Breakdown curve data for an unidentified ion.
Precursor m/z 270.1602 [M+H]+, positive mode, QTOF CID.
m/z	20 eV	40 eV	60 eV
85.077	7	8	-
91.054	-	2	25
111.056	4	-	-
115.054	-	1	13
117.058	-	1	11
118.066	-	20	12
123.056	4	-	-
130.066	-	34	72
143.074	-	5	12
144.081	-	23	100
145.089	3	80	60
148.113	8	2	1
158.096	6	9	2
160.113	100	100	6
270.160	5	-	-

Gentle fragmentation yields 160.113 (C11H14N+) as the main ion, while stronger fragmentation makes 144.081 (C10H10N+) the main ion.
FRAGMENTS: 160.113 C11H14N+, 145.089 C10H11N+, 144.081 C10H10N+, 143.074 C10H9N+, 130.066 C9H8N+, 118.066 C8H8N+, 117.058 C8H7N+, 115.054 C9H7+
FORMULA: C16H19N3O
SMILES: c1cc2c(c(NCc3nc(C4CC4)no3)c1)CCCC2
